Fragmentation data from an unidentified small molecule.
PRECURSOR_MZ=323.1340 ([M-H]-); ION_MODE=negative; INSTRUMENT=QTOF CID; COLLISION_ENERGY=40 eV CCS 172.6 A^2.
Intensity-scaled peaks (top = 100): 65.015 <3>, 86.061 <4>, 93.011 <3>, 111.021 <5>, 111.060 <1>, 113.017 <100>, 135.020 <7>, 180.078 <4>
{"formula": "C12H19F3N4O3", "smiles": "CN(C)C(=O)CN(CC(=O)NC(=O)NC1CC1)CC(F)(F)F", "name": "2-({2-[(cyclopropylcarbamoyl)amino]-2-oxoethyl}(2,2,2-trifluoroethyl)amino)-N,N-dimethylacetamide"}
